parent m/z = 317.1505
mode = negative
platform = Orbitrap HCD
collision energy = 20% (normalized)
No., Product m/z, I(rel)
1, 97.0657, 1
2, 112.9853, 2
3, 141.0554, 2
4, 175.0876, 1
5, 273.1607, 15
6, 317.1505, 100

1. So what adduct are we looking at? [M-H]-
2. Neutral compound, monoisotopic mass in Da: 318.1580
3. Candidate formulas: C17H22N2O4 (-0.6 ppm), C11H23N6O3P (+2.7 ppm), C14H23FN2O5 (-4.2 ppm), C18H18N6 (-4.8 ppm), C17H25ClF2O (+5.0 ppm); 20 CHNOPSFCl formulas within 5 ppm
4. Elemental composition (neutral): C17H22N2O4
5. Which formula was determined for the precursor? C17H21N2O4-
6. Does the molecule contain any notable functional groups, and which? carboxylic acid; amide; benzene ring
7. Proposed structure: CC(=O)N1CCc2cc(NC(=O)CC(C)(C)CC(=O)O)ccc21
8. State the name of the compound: 5-[(1-acetyl-2,3-dihydro-1H-indol-5-yl)amino]-3,3-dimethyl-5-oxopentanoic acid
